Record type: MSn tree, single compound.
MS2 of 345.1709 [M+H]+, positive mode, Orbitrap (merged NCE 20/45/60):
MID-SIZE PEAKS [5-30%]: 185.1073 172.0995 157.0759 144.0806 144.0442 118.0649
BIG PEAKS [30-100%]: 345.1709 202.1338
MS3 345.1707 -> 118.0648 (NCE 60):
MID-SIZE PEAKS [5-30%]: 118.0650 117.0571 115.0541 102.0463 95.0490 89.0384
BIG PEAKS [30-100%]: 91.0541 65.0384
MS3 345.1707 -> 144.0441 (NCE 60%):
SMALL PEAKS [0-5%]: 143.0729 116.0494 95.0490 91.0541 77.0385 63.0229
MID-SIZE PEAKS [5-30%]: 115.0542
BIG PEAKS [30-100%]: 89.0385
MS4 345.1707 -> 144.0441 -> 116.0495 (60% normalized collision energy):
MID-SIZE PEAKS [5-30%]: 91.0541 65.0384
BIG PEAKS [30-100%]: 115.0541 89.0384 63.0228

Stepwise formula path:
C21H21N4O+ -(C13H13N3O)-> C8H8N+
C21H21N4O+ -(C12H15N3)-> C9H6NO+ -(CO)-> C8H6N+
What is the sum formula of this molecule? C21H20N4O
Give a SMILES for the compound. Cn1nccc1-c1ccc(CCNC(=O)c2cc3ccccc3[nH]2)cc1
